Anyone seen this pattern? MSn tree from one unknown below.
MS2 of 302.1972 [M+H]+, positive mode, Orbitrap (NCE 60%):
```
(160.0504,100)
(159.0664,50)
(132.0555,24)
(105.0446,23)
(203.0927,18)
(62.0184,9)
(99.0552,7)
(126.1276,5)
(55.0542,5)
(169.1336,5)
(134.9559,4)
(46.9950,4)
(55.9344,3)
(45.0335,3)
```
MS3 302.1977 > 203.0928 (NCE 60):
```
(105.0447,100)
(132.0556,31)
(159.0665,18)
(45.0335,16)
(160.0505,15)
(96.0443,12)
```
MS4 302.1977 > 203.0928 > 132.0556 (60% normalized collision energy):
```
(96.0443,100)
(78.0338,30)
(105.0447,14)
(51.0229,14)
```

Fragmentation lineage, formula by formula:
C16H24N5O+ -(C6H13N)-> C10H11N4O+ -(C3H5NO)-> C7H6N3+
1. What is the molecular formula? C16H23N5O
2. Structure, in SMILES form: C(CN1CCCC(C)C1)NC(=O)c1c(N)nn2ccccc12
